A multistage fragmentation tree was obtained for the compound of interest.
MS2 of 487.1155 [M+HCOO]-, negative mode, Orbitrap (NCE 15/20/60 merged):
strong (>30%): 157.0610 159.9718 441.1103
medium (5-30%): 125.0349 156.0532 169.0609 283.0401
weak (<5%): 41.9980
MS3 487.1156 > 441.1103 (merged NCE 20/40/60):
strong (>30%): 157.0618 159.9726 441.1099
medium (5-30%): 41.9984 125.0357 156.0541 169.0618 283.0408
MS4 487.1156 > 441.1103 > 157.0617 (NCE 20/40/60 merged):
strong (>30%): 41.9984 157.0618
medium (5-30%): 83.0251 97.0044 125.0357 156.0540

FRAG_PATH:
C20H25Cl2N4O6- -(CH2O2)-> C19H23Cl2N4O4- -(C13H14Cl2N2O)-> C6H9N2O3-
formula	C19H24Cl2N4O4
smiles	COCCN1C(=O)CN(C2CCN(CC(=O)Nc3ccc(Cl)c(Cl)c3)CC2)C1=O
